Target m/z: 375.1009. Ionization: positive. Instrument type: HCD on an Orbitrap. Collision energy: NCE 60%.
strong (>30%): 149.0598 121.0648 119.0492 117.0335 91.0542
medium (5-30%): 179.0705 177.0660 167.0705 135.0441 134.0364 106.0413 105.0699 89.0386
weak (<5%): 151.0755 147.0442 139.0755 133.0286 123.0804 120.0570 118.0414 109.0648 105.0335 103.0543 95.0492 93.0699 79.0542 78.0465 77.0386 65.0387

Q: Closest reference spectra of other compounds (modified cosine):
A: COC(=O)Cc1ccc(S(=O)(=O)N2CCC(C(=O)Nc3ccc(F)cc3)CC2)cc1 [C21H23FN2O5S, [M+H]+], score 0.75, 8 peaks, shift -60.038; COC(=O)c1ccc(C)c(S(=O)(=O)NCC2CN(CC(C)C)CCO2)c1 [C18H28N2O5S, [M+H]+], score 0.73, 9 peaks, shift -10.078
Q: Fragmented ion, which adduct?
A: [M+H]+
Q: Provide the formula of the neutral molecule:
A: C18H18N2O5S
Q: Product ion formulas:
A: 179.0705 C10H11O3+, 149.0598 C9H9O2+, 135.0441 C8H7O2+, 121.0648 C8H9O+, 119.0492 C8H7O+, 117.0335 C8H5O+, 105.0699 C8H9+, 91.0542 C7H7+
Q: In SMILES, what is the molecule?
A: COC(=O)c1ccc(OC)c(CN2C=NS(=O)(=O)c3ccc(C)cc32)c1
